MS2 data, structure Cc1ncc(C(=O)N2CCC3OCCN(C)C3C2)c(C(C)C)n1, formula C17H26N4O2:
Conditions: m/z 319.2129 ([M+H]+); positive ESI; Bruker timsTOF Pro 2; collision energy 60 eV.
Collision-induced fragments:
# m/e	Height
163.0879	76
145.0770	100
135.0928	59
133.0772	21
118.0662	37
94.0658	36
93.0513	19
77.0394	21
CCS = 184.7
